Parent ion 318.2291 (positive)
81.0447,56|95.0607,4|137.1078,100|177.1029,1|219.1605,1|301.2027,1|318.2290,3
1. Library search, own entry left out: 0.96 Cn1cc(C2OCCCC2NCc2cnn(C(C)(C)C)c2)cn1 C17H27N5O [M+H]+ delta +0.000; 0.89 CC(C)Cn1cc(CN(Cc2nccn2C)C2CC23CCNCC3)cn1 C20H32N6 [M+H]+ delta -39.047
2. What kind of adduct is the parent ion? [M+H]+
3. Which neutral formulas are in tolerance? C17H27N5O (+0.8 ppm), C17H35NS2 (+2.3 ppm), C15H32N3O2P (-4.4 ppm), C16H32ClN3O (-4.9 ppm); 9 CHNOPSFCl formulas within 10 ppm
4. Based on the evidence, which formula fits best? C17H27N5O
5. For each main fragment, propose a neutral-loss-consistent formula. 137.1078 C8H13N2+; 95.0607 C5H7N2+; 81.0447 C4H5N2+
6. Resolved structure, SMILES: c1c(C2OCCCC2NCc2cnn(CC(C)C)c2)cnn1C
7. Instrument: Bruker timsTOF Pro 2
8. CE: 20/40/60 eV combined
9. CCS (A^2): 183.3
